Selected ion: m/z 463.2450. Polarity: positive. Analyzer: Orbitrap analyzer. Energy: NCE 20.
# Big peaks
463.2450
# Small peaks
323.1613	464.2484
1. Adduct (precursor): [M+H]+
2. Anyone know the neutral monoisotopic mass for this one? 462.2379
3. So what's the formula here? C25H30N6O3
4. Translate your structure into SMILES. Nc1ccc(-c2nc(N3CC4CCC(C3)O4)c3cnn(C4CCC5(CC4)OCCO5)c3n2)cc1
